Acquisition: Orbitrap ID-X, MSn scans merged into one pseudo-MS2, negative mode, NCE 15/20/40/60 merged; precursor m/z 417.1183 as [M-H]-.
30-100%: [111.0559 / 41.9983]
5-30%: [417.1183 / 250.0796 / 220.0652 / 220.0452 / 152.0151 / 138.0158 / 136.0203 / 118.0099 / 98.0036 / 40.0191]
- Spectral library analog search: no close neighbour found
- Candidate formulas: C20H17F3N4O3 (+0.7 ppm), C16H29Cl2FN2O3S (-1.0 ppm), C22H26O4S2 (-4.0 ppm); 111 CHNOPSFCl formulas within 5 ppm
- Which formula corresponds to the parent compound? C20H17F3N4O3
- Precursor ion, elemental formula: C20H16F3N4O3-
- Fragment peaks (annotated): 250.0796 C12H10F2N3O-; 220.0652 C11H9FN2O2-; 152.0151 C7H3FNO2-; 136.0203 C7H3FNO-; 118.0099 C7HFN-; 111.0559 C5H7N2O-; 41.9983 CNO-; 40.0191 C2H2N-
- Diagnostic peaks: 41.9983 = cyanate
- Give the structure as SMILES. COc1ccc(NC(=O)N2CCCC2c2nc(-c3ccc(F)cc3F)no2)cc1F
